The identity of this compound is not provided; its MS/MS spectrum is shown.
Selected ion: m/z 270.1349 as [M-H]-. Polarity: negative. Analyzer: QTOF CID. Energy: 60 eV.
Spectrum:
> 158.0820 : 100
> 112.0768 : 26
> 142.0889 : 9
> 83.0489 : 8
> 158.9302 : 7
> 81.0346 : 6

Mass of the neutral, [M-H]- basis: 270.1349 + 1.0073 = 271.1422 Da
Neutral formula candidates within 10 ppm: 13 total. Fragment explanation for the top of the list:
C13H21NO5 +0.8 ppm, 96%
C11H23F2NO2S +1.5 ppm, 92%
C7H22N5O4P +4.6 ppm, 92%
C11H18FN5O2 -8.4 ppm, 96%
C11H20F3NO3 +9.8 ppm, 92%
Fragment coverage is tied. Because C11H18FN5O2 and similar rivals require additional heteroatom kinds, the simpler C13H21NO5 is chosen (+0.8 ppm; RDBE 4).
Major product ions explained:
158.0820 C7H12NO3-, loss of C6H8O2
142.0889 C7H12NO2-, loss of C6H8O3
112.0768 C6H10NO-, loss of C7H10O4
83.0489 C5H7O-, loss of C8H13NO4
81.0346 C5H5O-, loss of C8H15NO4
Formula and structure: C13H21NO5; O=C(O)CN(C(=O)CC1CCCO1)C1CCOCC1
